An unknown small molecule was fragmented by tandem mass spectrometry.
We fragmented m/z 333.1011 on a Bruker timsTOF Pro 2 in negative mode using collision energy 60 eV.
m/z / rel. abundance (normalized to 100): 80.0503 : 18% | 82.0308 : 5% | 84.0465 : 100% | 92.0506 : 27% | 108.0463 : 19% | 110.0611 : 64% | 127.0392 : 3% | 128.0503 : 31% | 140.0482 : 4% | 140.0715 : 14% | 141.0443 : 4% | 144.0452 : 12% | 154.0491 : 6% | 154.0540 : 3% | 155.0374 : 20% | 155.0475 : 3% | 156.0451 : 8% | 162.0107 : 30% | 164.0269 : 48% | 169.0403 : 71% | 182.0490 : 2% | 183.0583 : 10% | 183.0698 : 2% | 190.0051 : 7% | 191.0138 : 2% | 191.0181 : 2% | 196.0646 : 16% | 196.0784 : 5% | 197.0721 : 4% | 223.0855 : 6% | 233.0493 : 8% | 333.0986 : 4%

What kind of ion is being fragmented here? [M-H]-. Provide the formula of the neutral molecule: C17H19ClN2O3. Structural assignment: O=C(Cc1c[nH]c2cccc(Cl)c12)N1CCOC2COCCC21.
